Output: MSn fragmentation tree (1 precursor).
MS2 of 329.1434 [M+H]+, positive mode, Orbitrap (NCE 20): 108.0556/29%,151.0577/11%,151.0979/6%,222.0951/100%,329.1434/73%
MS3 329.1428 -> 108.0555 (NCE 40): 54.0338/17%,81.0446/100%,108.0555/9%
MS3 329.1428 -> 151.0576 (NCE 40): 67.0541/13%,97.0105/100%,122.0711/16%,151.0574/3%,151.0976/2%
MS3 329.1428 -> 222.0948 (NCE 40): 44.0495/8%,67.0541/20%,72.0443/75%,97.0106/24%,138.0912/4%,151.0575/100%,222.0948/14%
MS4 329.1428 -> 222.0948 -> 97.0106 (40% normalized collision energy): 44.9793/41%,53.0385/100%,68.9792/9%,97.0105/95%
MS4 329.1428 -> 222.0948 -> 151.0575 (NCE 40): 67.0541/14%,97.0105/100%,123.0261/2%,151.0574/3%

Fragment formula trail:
C17H21N4OS+ -(C12H15NOS)-> C5H6N3+
C17H21N4OS+ -(C8H10N4O)-> C9H11S+
C17H21N4OS+ -(C5H5N3)-> C12H16NOS+ -(C7H11NO)-> C5H5S+
C17H21N4OS+ -(C5H5N3)-> C12H16NOS+ -(C3H5NO)-> C9H11S+
Molecular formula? C17H20N4OS. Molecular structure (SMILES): O=C(NCCn1ccn2nccc12)C1(c2cccs2)CCCC1.
